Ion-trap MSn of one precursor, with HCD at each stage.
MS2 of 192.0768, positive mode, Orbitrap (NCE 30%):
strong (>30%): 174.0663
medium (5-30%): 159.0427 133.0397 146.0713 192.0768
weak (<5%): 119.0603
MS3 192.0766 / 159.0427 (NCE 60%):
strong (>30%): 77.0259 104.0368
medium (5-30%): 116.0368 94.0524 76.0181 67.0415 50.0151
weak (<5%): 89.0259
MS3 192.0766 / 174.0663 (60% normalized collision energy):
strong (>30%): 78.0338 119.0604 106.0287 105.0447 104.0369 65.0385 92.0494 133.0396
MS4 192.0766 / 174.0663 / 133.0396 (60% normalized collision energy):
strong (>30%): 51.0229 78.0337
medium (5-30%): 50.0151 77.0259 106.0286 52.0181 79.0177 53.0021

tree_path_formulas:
C9H10N3O2+, minus CH5O gives C8H5N3O+
C9H10N3O2+, minus H2O gives C9H8N3O+, minus C2H3N gives C7H5N2O+
Q: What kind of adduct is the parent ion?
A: [M+H]+
Q: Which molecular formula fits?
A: C9H9N3O2
Q: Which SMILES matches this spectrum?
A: Cn1cc(-c2c[nH]cc2C(=O)O)cn1
